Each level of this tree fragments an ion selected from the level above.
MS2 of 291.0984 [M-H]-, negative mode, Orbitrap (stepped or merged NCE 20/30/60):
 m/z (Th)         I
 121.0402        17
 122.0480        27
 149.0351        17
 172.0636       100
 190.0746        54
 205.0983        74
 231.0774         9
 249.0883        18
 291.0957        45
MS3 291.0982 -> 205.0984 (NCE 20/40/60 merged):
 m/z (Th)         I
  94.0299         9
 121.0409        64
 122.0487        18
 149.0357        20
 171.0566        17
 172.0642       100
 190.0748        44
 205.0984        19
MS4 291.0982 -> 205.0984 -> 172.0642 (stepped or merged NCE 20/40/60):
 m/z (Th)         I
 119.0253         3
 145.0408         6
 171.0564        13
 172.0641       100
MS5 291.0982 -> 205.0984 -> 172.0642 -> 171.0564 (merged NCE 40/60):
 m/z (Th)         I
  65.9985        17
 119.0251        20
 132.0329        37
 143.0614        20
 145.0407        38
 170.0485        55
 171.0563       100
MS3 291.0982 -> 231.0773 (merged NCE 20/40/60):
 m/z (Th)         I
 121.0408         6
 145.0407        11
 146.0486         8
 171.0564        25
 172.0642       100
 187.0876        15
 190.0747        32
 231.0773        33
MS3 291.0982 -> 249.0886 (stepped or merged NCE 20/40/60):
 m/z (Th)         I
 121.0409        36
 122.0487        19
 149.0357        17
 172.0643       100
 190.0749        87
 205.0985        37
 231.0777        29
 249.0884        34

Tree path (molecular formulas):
C14H15N2O5- -(C3H2O3)-> C11H13N2O2- -(CH5O)-> C10H8N2O- -(H)-> C10H7N2O-
C14H15N2O5- -(C2H4O2)-> C12H11N2O3-
C14H15N2O5- -(C2H2O)-> C12H13N2O4-
Question: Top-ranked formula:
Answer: C14H16N2O5
Question: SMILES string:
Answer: COc1ccc(NC(C)=O)c(NC(=O)C2CC2C(=O)O)c1
